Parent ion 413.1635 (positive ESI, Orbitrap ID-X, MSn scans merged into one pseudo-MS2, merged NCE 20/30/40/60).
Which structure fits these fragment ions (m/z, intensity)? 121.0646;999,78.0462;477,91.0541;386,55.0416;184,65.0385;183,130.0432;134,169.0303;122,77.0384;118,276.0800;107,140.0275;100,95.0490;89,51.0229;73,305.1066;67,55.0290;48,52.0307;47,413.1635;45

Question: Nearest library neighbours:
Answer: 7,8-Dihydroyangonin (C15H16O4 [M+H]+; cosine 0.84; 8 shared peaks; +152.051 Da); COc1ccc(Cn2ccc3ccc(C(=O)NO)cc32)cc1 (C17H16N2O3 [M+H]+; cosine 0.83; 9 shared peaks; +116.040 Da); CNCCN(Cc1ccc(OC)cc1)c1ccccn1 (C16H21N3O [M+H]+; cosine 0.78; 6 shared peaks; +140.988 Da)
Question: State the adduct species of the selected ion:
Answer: [M+H]+
Question: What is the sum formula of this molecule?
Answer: C21H24N4O3S
Question: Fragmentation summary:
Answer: 121.0646 C8H9O+, 91.0541 C7H7+, 78.0462 C6H6+, 65.0385 C5H5+, 55.0416 C3H5N+
Question: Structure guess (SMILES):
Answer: COc1ccc(CNC(=O)CSc2nnc(COc3ccccc3C)n2C)cc1
